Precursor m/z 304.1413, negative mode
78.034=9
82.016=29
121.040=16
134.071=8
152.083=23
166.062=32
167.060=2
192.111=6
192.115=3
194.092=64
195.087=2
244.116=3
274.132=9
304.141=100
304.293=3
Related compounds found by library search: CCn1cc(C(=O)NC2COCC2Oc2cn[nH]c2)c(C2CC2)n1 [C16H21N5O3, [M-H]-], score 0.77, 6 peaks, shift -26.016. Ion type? [M-H]-. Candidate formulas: C14H19N5O3 (-0.7 ppm), C13H23NO7 (+3.7 ppm), C11H20FN5O4 (-4.4 ppm), C12H18F3N5O (+7.3 ppm), C14H19F4N3 (-9.6 ppm); 19 CHNOPSFCl formulas within 10 ppm. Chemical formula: C14H19N5O3. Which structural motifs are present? amide, pyrazole. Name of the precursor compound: 1-ethyl-3-methyl-N-[(3S,4S)-4-(1H-pyrazol-4-yloxy)oxolan-3-yl]-1H-pyrazole-4-carboxamide. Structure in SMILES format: CCn1cc(C(=O)NC2COCC2Oc2cn[nH]c2)c(C)n1. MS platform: Bruker timsTOF Pro 2. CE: 20/40/60 eV combined. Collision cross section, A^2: 193.6.
